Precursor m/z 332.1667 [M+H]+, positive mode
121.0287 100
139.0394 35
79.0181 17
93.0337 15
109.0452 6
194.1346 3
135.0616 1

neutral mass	331.1584
candidate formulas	C14H25F4NOS (+0.4 ppm), C10H24F2N5O3P (+2.8 ppm), C19H22FNO3 (+3.2 ppm), C14H28F3NS2 (-6.4 ppm); 39 CHNOPSFCl formulas within 10 ppm
formula	C19H22FNO3
rdbe	9
smiles	Cc1oc(CN2CCC(Cc3ccccc3F)CC2)cc1C(=O)O
instrument	Bruker timsTOF Pro 2
collision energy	60 eV
ccs	186.7
